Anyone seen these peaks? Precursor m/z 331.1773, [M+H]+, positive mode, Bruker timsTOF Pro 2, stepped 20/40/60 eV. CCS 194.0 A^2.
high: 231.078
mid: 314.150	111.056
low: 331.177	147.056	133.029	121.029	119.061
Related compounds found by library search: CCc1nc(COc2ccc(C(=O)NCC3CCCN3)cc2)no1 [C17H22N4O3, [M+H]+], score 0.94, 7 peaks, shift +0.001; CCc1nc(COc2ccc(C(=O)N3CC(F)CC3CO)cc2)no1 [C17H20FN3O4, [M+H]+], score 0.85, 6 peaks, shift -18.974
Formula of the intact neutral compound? C17H22N4O3
Name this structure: N-(2-amino-2-cyclopropylethyl)-4-[(5-ethyl-1,2,4-oxadiazol-3-yl)methoxy]benzamide
Elucidated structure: O(Cc1noc(CC)n1)c1ccc(C(=O)NCC(N)C2CC2)cc1
